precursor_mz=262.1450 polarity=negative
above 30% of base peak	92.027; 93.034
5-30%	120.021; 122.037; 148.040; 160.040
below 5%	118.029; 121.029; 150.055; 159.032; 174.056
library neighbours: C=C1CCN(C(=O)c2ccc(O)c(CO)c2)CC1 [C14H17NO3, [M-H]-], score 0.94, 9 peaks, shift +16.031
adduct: [M-H]-
candidate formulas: C15H21NO3 (+0.5 ppm), C9H22N5O2P (+4.4 ppm), C8H18FN7O2 (+6.4 ppm), C13H20F3NO (+9.8 ppm); 9 CHNOPSFCl formulas within 10 ppm
formula: C15H21NO3
fragments: 120.021 C7H4O2-, 93.034 C6H5O-, 92.027 C6H4O-
smiles: CN(C(=O)c1ccc(O)c(CO)c1)C1CCCCC1
instrument: Bruker timsTOF Pro 2
collision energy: 60 eV
ccs: 168.7
